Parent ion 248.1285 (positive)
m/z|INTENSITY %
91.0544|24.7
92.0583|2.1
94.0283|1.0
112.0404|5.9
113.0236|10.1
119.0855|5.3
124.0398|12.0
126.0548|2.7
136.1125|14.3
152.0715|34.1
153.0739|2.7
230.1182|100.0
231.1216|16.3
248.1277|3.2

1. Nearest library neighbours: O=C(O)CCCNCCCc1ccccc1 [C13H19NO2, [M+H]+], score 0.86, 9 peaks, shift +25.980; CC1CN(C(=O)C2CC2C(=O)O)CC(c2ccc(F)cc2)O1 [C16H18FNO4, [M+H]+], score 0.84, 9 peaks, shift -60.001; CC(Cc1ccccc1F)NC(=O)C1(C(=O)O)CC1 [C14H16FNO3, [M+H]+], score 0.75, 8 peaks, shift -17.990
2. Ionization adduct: [M+H]+
3. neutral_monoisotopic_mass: 247.1208
4. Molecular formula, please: C14H17NO3
5. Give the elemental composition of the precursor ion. C14H18NO3+
6. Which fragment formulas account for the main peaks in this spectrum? 230.1182 C14H16NO2+, 152.0715 C8H10NO2+, 136.1125 C9H14N+, 124.0398 C6H6NO2+, 91.0544 C7H7+
7. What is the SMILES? O=C(O)C1CC1C(=O)NCCCc1ccccc1
8. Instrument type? Bruker timsTOF Pro 2
9. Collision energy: 20 eV
10. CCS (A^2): 153.1
